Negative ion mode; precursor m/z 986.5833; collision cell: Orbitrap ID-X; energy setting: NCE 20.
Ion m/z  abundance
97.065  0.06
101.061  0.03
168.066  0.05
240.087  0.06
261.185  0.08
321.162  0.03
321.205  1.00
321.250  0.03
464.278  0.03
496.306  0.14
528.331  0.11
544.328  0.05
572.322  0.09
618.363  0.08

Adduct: [M+HCOO]-
Assign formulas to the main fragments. 572.322 C32H46NO8-, 528.331 C31H46NO6-, 321.205 C19H29O4-
Fragment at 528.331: C31H46NO6-
Which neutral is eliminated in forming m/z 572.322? C22H38O7
Top-ranked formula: C53H83NO13
Contained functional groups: ester, amide, ketone, alcohol, methoxy, piperidine
Elucidated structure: CCOC(=O)C1CCCCN1C(=O)C(=O)C1(O)OC(CC(OC)C(C)=CC=CC=CC(C)CC(C)C(=O)C(OC)C(O)C(C)=CC(C)C(=O)C=CC(C)CC2CCC(O)C(OC)C2)CCC1C
Name: Seco Rapamycin ethyl ester
